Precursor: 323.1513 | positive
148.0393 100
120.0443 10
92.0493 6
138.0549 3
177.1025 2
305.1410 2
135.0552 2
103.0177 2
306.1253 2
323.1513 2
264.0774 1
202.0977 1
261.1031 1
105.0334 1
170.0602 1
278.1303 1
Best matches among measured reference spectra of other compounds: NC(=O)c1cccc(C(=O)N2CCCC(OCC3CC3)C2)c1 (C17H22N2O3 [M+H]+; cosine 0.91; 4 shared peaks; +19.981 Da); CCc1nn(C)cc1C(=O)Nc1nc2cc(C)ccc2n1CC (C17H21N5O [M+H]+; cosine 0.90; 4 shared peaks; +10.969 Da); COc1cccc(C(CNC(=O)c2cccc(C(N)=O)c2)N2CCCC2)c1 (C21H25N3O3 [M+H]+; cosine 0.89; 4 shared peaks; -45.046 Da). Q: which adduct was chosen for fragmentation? [M+H]+. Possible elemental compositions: C11H18N10S (+1.1 ppm), C10H22F4N4OS (-3.2 ppm), C18H18N4O2 (+3.3 ppm); 20 CHNOPSFCl formulas within 5 ppm. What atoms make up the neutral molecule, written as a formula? C18H18N4O2. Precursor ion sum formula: C18H19N4O2+. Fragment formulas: 148.0393 C8H6NO2+; 120.0443 C7H6NO+; 92.0493 C6H6N+. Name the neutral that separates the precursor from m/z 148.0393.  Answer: C10H13N3. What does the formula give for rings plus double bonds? 12. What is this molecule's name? Takinib. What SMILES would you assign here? CCCn1c(NC(=O)c2cccc(C(N)=O)c2)nc2ccccc21. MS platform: Orbitrap ID-X. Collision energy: 45% (normalized).
